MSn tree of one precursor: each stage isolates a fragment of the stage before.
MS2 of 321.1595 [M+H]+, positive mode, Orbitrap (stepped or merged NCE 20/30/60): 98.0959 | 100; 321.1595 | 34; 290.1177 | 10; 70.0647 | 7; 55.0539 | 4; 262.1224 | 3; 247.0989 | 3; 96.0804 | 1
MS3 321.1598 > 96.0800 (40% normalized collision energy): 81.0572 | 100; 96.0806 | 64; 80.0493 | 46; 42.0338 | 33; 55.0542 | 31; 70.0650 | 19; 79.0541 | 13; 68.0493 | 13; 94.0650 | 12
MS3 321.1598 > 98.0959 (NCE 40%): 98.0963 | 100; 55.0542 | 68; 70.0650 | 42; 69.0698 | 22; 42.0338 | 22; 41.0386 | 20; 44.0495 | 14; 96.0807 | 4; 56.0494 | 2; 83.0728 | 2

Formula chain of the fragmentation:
C20H21N2O2+ -(C14H11NO2)-> C6H10N+
C20H21N2O2+ -(C14H9NO2)-> C6H12N+
Formula: C20H20N2O2
Smiles: O=C(CN1CCCCC1)Nc1cccc2c1C(=O)c1ccccc1-2
